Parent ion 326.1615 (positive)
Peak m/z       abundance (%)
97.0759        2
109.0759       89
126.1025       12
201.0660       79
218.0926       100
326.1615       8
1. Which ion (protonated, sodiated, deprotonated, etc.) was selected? [M+H]+
2. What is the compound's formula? C17H19N5O2
3. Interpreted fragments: 218.0926 C11H12N3O2+; 201.0660 C11H9N2O2+; 126.1025 C6H12N3+; 109.0759 C6H9N2+
4. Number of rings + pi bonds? 11
5. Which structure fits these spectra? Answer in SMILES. Cc1n[nH]c(C)c1CNC(=O)CCc1nc(=O)c2ccccc2[nH]1
6. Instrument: Orbitrap ID-X
7. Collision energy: NCE 20
